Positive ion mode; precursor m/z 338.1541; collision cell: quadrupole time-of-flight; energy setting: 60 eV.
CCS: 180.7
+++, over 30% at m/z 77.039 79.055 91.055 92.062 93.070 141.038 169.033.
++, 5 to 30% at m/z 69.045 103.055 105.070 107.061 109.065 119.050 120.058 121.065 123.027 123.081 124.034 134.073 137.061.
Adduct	[M+H]+
Formula	C16H23N3O3S
Smiles	C(C)Oc1cc(C)c(C)cc1S(=O)(=O)NCCCn1ccnc1
